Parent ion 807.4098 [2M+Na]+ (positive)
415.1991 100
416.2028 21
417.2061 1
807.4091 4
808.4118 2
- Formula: C24H28N2O3
- Which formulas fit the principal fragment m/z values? 415.1991 C24H28N2NaO3+
- How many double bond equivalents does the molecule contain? 12
- Instrument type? Bruker timsTOF Pro 2
- Collision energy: 20 eV
- Collision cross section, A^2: 279.7
